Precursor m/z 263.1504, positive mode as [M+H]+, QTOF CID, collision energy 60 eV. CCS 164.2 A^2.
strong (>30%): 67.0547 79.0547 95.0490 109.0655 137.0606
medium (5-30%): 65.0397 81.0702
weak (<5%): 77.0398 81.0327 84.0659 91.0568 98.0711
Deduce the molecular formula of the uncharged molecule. C13H18N4O2
Any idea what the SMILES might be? CCn1cnnc1CNC(=O)c1c(C)oc(C)c1C
